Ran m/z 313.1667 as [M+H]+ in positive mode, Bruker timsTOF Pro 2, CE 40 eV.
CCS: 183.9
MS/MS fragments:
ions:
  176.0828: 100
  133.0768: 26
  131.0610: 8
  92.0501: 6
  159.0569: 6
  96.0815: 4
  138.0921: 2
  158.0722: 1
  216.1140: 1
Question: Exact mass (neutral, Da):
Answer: 312.1586
Question: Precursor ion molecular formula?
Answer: C17H21N4O2+
Question: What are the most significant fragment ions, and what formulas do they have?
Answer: 176.0828 C9H10N3O+, 133.0768 C8H9N2+, 131.0610 C8H7N2+
Question: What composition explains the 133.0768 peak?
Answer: C8H9N2+
Question: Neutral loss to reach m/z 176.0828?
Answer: C8H11NO
Question: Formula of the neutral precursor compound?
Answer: C17H20N4O2
Question: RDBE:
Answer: 10
Question: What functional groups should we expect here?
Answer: amide, benzene ring, imidazole
Question: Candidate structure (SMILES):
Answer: Cc1noc(C)c1C(C)(C)NC(=O)c1ccc2c(c1)ncn2C
